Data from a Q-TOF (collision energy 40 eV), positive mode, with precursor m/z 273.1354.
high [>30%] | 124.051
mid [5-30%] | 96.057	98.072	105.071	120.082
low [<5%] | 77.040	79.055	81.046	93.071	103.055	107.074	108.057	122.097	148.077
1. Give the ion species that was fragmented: [M+H]+
2. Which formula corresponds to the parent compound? C14H16N4O2
3. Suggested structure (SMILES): Cc1cc(C)cc(NC(=O)C(=O)Nc2ccn(C)n2)c1
4. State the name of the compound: N'-(3,5-dimethylphenyl)-N-(1-methyl-1H-pyrazol-3-yl)ethanediamide
